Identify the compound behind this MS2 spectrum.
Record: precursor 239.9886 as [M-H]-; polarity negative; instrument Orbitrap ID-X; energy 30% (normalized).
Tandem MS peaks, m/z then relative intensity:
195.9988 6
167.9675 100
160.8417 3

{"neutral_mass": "240.9964", "neutral_losses": "CO2 (carbon dioxide) to 195.9988", "formula": "C10H8ClNO2S", "rdbe": "7", "smiles": "O=C(O)CCc1nc2cc(Cl)ccc2s1"}
